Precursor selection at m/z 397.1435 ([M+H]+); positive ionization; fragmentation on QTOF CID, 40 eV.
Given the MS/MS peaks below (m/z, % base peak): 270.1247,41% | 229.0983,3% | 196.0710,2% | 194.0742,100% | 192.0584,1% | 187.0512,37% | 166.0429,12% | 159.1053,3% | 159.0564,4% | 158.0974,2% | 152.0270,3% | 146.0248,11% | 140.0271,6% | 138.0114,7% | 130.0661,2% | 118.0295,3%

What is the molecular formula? C21H21ClN4O2. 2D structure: Cc1nnc(-c2cccc(C(=O)NC3CCCN(c4ccccc4Cl)C3)c2)o1.
